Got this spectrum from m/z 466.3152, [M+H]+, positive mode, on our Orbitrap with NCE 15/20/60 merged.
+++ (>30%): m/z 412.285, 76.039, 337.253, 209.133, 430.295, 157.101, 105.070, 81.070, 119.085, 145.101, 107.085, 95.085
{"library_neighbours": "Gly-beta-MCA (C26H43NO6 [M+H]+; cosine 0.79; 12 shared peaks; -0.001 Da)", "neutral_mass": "465.3090", "candidate_formulas": "C21H44ClN5O4 (-0.6 ppm), C26H43NO6 (-2.4 ppm), C22H40ClN9 (-3.4 ppm), C24H43ClF3N3 (-3.9 ppm), C19H40F5N5O2 (-4.9 ppm); 21 CHNOPSFCl formulas within 5 ppm", "formula": "C26H43NO6", "class": "Lipids and lipid-like molecules > Steroids and steroid derivatives > Bile acids, alcohols and derivatives", "np_class": "Terpenoids / Steroids", "smiles": "CC(CCC(=O)NCC(=O)O)C1CCC2C3C(O)CC4CC(O)CCC4(C)C3CC(O)C12C", "name": "Glycocholic acid", "main_family": "Hominidae"}
